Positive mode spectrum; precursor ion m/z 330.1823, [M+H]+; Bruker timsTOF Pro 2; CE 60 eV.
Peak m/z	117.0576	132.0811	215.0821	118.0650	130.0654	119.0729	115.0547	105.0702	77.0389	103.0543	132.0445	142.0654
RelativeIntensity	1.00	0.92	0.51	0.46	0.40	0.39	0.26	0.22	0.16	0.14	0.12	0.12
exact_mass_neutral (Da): 329.1739
Any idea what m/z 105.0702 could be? C8H9+
Are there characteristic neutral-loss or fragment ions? 77.0389 = phenyl
Formula: C18H23N3O3
Any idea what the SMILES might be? CCc1ccccc1-n1cc(O)c(C(=O)N2CCOCCC2C)n1
